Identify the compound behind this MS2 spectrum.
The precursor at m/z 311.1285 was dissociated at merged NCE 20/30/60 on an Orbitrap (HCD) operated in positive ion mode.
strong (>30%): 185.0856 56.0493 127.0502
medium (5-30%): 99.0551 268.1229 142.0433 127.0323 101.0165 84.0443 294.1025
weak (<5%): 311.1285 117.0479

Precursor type [M+H]+; M(neutral) = 311.1285 - 1.0073 = 310.1212 Da.
Q: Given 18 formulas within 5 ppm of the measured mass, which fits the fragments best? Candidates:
C12H18N6O2S +0.1 ppm, 100%
C11H20ClFN4O3 +1.4 ppm, 96%
C10H20FN4O4P +1.9 ppm, 98%
C9H19FN6O3S -3.6 ppm, 100%
Fragment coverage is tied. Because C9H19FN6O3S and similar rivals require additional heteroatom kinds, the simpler C12H18N6O2S is chosen (+0.1 ppm; RDBE 7).
Explaining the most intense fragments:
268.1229 C11H18N5OS+, loss of isocyanic acid (CHNO)
185.0856 C7H13N4S+, loss of C5H6N2O2
142.0433 C5H8N3S+, loss of C7H11N3O2
127.0502 C5H7N2O2+, loss of C7H12N4S
127.0323 C5H7N2S+, loss of C7H12N4O2
101.0165 C3H5N2S+, loss of C9H14N4O2
99.0551 C4H7N2O+, loss of C8H12N4OS
84.0443 C4H6NO+, loss of C8H13N5OS
56.0493 C3H6N+, loss of C9H13N5O2S
The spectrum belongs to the C12H18N6O2S compound Cc1nsc(N2CCN(C(=O)C3(NC(N)=O)CC3)CC2)n1.
